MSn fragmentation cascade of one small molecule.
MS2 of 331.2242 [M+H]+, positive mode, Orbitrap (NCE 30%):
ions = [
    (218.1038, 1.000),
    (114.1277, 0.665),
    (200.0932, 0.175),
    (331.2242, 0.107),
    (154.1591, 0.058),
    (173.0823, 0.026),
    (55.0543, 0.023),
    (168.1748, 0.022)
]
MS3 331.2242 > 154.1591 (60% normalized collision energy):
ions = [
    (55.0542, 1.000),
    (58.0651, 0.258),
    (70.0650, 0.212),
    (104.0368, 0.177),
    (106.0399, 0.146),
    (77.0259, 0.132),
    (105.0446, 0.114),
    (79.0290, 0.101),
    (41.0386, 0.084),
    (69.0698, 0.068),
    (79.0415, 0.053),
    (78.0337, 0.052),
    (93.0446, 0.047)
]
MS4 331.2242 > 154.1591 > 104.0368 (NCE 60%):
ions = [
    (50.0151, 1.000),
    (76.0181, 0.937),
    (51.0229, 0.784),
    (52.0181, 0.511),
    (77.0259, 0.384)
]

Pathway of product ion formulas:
C17H27N6O+ -(C7H7N5O)-> C10H20N+
Which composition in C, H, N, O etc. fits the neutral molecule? C17H26N6O. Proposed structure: CC1CC(C)CN(C(C)(C)CNC(=O)c2ncnc3nc[nH]c23)C1.
